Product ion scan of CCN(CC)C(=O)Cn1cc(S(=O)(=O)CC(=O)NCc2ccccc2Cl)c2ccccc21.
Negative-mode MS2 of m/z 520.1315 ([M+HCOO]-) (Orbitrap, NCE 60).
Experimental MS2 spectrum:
- 44.9980 | 0.12
- 63.9623 | 0.22 "O2S-"
- 78.9858 | 0.97 "CH3O2S-"
- 128.0508 | 0.10 "C9H6N-"
- 142.0664 | 0.70 "C10H8N-"
- 144.0456 | 0.19 "C9H6NO-"
- 192.0127 | 1.00 "C9H6NO2S-"
- 194.0284 | 0.15 "C9H8NO2S-"
- 207.0363 | 0.03
- 208.0440 | 0.14 "C10H10NO2S-"
